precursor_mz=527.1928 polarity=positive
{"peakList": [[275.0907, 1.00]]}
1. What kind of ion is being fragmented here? [2M+Na]+
2. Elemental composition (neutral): C14H12N4O
3. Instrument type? Bruker timsTOF Pro 2
4. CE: 20 eV
5. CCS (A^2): 239.5
